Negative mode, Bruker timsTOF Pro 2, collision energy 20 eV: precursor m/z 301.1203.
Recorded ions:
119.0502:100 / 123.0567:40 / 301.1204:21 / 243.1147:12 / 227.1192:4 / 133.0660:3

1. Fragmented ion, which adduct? [M-H]-
2. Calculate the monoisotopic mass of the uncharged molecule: 302.1267
3. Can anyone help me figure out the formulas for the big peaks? 243.1147 C14H15N2O2-, 123.0567 C6H7N2O-, 119.0502 C8H7O-
4. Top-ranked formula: C16H18N2O4
5. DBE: 9
6. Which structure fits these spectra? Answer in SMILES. c1cc(C(=O)NC(C)c2ccc(OCC(=O)O)cc2)n(C)c1
